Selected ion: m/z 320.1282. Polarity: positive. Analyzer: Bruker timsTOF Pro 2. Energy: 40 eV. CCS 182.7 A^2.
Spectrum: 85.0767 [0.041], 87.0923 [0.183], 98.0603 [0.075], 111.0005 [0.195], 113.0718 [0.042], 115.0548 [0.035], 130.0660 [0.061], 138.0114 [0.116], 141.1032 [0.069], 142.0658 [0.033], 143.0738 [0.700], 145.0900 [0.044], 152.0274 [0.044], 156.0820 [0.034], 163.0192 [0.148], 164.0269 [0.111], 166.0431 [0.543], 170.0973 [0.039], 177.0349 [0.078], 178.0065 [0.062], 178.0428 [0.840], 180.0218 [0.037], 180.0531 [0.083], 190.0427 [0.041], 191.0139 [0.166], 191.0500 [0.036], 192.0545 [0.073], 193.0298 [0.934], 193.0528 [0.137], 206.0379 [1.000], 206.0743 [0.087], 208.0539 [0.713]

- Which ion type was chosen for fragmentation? [M+H]+
- Which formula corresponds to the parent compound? C15H18ClN5O
- Give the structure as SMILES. CCc1c(C(=O)N2CCNCC2)nnn1-c1cccc(Cl)c1
